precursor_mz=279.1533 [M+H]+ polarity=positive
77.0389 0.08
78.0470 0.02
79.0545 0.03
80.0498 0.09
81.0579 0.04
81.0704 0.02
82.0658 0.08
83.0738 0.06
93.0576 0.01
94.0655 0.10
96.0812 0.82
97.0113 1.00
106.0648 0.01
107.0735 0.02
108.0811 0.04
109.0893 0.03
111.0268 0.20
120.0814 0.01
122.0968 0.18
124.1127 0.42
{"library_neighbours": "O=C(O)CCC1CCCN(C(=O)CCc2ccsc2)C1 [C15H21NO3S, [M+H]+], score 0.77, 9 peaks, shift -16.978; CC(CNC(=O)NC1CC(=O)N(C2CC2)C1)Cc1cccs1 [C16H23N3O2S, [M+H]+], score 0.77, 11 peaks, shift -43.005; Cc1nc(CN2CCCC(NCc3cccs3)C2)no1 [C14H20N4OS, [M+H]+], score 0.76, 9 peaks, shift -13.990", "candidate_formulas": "C15H22N2OS (+2.7 ppm), C14H27ClOS (-3.9 ppm), C11H22N2O6 (-6.3 ppm), C12H26N2OS2 (-9.5 ppm); 18 CHNOPSFCl formulas within 10 ppm", "formula": "C15H22N2OS", "precursor_ion": "C15H23N2OS+", "fragments": "124.1127 C8H14N+; 122.0968 C8H12N+; 111.0268 C6H7S+; 97.0113 C5H5S+; 96.0812 C6H10N+; 94.0655 C6H8N+; 82.0658 C5H8N+; 80.0498 C5H6N+", "rdbe": "6", "smiles": "O=C(CCc1ccsc1)NC1CCN2CCCCC12", "instrument": "Bruker timsTOF Pro 2", "collision_energy": "60 eV", "ccs": "162.0"}
